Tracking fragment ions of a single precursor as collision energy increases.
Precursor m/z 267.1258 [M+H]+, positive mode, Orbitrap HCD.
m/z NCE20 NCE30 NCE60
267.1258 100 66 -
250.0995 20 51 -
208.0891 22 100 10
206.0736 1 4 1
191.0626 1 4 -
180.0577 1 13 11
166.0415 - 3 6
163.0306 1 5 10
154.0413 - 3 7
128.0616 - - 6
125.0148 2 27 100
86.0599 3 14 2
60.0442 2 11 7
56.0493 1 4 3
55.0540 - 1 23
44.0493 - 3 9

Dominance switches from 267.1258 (C14H20ClN2O+) to 125.0148 (C7H6Cl+) across the collision energy range.
- Neutral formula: C14H19ClN2O
- Structure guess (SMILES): CC(=O)NC1CCNC(Cc2ccc(Cl)cc2)C1
